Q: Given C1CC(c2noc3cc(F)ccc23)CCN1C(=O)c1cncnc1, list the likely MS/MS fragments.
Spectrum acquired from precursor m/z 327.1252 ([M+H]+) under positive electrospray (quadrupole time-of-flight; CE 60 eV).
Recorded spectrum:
+++ (>30%) at m/z 79.030	82.066 [C5H8N+]	107.024 [C5H3N2O+].
++ (5-30%) at m/z 80.050	82.029	109.040	123.055	138.036 [C7H5FNO+]	150.035 [C8H5FNO+].
+ (<5%) at m/z 67.043 [C4H5N+]	81.045	95.074	111.025	118.066	164.052 [C9H7FNO+]	176.051 [C10H7FNO+]	188.050 [C11H7FNO+].
